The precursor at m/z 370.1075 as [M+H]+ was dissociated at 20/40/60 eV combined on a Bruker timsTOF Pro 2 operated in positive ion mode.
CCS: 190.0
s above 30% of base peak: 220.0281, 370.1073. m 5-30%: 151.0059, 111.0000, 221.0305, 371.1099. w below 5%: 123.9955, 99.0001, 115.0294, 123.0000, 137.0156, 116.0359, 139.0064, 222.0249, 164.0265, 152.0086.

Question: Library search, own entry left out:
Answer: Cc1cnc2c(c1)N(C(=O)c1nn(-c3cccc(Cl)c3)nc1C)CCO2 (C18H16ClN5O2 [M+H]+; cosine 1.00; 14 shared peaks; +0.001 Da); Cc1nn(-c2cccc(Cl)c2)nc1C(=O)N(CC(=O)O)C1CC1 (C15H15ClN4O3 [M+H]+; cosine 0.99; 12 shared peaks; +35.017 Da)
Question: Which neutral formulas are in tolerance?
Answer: C18H16ClN5O2 (+2.6 ppm), C12H16F4N5O2P (+6.6 ppm), C10H23ClF2N3O5P (-8.0 ppm), C18H21ClFNO2S (+9.9 ppm); 121 CHNOPSFCl formulas within 10 ppm
Question: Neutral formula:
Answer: C18H16ClN5O2
Question: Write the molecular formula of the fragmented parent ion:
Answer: C18H17ClN5O2+
Question: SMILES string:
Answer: Cc1nn(-c2cccc(Cl)c2)nc1C(=O)N1CC(C)Oc2ncccc21
